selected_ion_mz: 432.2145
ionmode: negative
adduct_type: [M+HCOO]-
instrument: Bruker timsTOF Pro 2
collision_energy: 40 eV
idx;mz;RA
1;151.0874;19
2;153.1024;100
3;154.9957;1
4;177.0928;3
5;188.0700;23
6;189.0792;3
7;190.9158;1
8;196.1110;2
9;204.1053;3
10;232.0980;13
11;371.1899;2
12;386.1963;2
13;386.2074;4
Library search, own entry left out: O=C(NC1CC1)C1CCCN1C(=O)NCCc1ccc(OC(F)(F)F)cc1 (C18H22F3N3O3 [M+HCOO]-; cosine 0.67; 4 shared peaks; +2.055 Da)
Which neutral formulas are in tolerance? C13H31ClFN7O3 (+0.5 ppm), C21H29N3O4 (+1.3 ppm), C11H30FN9O3S (-3.5 ppm), C12H34N7O3PS (-4.8 ppm), C20H32F2NO2P (+6.3 ppm); 56 CHNOPSFCl formulas within 10 ppm
Which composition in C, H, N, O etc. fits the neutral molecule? C21H29N3O4
What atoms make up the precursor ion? C22H30N3O6-
Annotation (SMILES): C1CCC2C(=O)N(C)CC2N1C(=O)NCc1cc(CC=C)c(OC)c(OC)c1
